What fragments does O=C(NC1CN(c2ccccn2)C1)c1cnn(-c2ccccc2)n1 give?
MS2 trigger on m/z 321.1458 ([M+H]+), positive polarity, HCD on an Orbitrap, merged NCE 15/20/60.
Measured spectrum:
above 30% of base peak: 133.0757 / 321.1454. 5-30%: 96.0442 / 107.0601 / 172.0505. below 5%: 78.0337 / 95.0601 / 106.0649 / 116.0493 / 132.0681 / 134.0599 / 171.0665 / 176.0819 / 303.1352.
